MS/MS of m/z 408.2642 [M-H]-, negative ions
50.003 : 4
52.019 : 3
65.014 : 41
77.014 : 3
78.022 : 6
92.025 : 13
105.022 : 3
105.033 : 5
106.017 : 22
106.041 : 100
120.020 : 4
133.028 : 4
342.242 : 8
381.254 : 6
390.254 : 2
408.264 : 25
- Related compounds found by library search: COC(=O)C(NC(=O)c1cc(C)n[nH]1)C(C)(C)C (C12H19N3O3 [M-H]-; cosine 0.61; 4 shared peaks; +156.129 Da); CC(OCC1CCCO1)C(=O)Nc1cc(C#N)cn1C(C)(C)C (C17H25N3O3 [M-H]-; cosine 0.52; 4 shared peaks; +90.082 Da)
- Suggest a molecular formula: C25H35N3O2
- Calc. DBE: 10
- Groups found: ketone, alcohol, nitrile, pyrazole, steroid-type tetracycle
- Proposed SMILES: CC1(O)CCC2C(CCC3C2CCC2(C)C(C(=O)Cn4cc(C#N)cn4)CCC32)C1
- Identify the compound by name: Zuranolone
- Instrument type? Orbitrap ID-X
- CE: 60% (normalized)
